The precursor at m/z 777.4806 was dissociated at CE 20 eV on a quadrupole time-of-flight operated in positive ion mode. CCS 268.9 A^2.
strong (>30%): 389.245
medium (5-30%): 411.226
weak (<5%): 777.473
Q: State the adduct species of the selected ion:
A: [2M+H]+
Q: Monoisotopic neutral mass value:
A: 388.2362
Q: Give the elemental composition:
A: C22H32N2O4
